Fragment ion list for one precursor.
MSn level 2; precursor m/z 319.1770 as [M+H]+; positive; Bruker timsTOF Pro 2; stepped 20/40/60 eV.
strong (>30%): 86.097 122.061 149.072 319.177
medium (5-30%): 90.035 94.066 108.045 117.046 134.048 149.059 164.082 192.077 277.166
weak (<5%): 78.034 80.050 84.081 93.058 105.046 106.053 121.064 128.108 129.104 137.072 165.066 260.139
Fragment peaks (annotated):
277.166 C14H21N4O2+; 192.077 C9H10N3O2+; 164.082 C8H10N3O+; 149.072 C8H9N2O+; 122.061 C7H8NO+; 117.046 C7H5N2+; 94.066 C6H8N+; 86.097 C5H12N+
State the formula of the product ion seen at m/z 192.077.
C9H10N3O2+
Give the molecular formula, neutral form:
C16H22N4O3
Degree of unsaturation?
8
Anyone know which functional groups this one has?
amide, methoxy, pyridine
Molecular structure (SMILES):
COc1ccc(Cc2noc(C(CC(C)C)NC(C)=O)n2)cn1
